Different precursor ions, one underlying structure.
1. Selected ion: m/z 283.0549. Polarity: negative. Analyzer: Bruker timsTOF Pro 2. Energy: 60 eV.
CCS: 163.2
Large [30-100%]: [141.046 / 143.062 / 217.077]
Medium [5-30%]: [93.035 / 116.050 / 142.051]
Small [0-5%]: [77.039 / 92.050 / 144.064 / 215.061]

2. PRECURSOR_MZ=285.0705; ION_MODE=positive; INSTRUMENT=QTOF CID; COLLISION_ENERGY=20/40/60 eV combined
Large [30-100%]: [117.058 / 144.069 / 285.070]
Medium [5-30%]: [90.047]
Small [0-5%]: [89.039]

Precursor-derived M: 284.0622 from 283.0549 as [M-H]-, 284.0632 from 285.0705 as [M+H]+.
{"formula": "C15H12N2O2S", "fragments": "from the [M-H]- precursor, 143.062 C9H7N2-, 141.046 C9H5N2-, 77.039 C6H5-", "smiles": "O=S(=O)(Nc1ccc2ncccc2c1)c1ccccc1"}
